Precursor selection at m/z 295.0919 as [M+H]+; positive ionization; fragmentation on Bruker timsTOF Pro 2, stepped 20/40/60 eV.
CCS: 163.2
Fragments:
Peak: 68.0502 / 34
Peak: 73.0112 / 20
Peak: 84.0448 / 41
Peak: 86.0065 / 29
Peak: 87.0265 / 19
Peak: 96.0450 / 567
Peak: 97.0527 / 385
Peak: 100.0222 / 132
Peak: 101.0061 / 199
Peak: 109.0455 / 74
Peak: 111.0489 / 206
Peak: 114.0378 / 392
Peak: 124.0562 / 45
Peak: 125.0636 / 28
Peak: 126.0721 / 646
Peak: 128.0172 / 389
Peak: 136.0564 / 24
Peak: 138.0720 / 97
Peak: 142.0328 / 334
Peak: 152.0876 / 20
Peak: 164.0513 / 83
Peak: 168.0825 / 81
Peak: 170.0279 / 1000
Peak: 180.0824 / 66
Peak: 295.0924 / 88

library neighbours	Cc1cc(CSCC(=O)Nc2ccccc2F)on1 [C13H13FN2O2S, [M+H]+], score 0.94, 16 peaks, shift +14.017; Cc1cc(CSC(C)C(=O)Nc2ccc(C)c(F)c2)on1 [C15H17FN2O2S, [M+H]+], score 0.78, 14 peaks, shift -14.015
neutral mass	294.0838
candidate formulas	C14H15FN2O2S (+2.7 ppm), C9H18N4O3S2 (+8.8 ppm), C7H16F2N2O8 (-9.7 ppm); 49 CHNOPSFCl formulas within 10 ppm
formula	C14H15FN2O2S
diagnostic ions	109.0455 = fluorobenzyl
smiles	Cc1cc(CSCC(=O)Nc2ccc(C)c(F)c2)on1
